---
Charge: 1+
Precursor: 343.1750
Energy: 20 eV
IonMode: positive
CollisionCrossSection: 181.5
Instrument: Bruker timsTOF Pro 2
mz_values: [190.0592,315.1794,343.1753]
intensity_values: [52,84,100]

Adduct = [M+H]+
Candidate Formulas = C15H28F2O4S (+0.3 ppm), C16H21F3N4O (+2.9 ppm), C15H25F3O5 (+6.8 ppm); 47 CHNOPSFCl formulas within 10 ppm
Formula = C16H21F3N4O
Fragments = 315.1794 C15H22F3N4+, 190.0592 C7H7F3N3+
Smiles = O=C1NCCN(c2ccc(C(F)(F)F)nn2)C1CC1CCCCC1
